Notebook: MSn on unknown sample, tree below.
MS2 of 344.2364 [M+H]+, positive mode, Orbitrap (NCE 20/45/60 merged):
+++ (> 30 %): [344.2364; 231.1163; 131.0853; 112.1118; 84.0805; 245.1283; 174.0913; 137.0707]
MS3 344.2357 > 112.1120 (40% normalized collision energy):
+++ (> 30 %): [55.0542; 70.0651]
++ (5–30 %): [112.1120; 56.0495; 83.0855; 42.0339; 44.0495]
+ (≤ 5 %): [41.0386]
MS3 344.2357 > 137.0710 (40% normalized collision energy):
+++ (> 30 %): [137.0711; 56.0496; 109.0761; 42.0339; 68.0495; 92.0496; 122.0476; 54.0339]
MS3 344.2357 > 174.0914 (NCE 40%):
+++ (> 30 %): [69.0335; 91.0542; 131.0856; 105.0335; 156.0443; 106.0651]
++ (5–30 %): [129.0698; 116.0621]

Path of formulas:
C17H34N3O2S+ -(C10H20N2O2S)-> C7H14N+
Which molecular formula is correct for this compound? C17H33N3O2S. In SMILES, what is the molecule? CC1CC(C)CN(S(=O)(=O)N2CCC(N3CCCCC3)CC2)C1.
